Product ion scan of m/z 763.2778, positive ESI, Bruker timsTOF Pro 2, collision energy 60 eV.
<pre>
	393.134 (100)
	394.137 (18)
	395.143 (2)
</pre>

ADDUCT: [2M+Na]+
NEUTRAL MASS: 370.1441
FORMULA: C19H19FN4O3
